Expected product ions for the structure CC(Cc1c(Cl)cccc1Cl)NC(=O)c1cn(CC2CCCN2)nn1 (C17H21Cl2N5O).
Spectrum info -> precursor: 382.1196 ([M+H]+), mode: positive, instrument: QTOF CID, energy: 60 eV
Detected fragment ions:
158.9769; 23
151.0873; 21
123.0922; 9
111.0918; 3
109.0401; 6
96.0813; 3
95.0609; 3
94.0660; 4
84.0817; 100
82.0658; 10
81.0459; 3
